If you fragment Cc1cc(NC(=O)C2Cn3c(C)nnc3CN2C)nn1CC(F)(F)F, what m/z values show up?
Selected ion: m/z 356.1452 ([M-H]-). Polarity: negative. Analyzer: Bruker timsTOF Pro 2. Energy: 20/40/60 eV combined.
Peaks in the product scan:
95.0495  48; 96.0572  9; 107.0367  5; 108.0562  3; 122.0349  7; 123.0674  20; 137.0832  25; 151.0995  4; 165.0779  35; 191.0928  2; 356.1451  100
